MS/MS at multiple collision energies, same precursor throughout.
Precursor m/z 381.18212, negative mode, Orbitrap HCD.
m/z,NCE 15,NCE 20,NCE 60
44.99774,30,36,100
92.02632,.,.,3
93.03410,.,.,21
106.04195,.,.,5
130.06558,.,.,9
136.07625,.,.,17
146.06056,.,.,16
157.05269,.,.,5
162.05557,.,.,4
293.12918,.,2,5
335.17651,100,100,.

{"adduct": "[M+HCOO]-", "fragments": "335.17651 C21H23N2O2-; 146.06056 C9H8NO-; 136.07625 C8H10NO-; 93.03410 C6H5O-", "formula": "C21H24N2O2", "smiles": "CC(C)Oc1cccc(CN(C)C(=O)Cc2c[nH]c3ccccc23)c1"}
